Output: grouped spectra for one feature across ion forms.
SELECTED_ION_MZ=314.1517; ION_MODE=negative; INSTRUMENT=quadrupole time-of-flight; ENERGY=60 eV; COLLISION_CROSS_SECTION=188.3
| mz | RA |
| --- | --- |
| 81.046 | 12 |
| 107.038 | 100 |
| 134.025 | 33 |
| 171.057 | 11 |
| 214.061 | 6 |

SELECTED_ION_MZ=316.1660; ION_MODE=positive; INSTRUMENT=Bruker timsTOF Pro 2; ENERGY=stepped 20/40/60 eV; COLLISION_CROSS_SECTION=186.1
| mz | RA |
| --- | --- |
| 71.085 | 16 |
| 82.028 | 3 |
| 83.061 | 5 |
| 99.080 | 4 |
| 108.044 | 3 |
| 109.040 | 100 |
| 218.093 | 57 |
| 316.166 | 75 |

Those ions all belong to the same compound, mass 315.1590 from 314.1517 as [M-H]-, 315.1587 from 316.1660 as [M+H]+.
{"formula": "C17H21N3O3", "fragments": "from the [M-H]- precursor, 214.061 C11H8N3O2-, 171.057 C10H7N2O-, 134.025 C7H4NO2-, 107.038 C6H5NO-, 81.046 C4H5N2-", "smiles": "CCC(CC)C(=O)Oc1ccc(NC(=O)c2cnn(C)c2)cc1"}
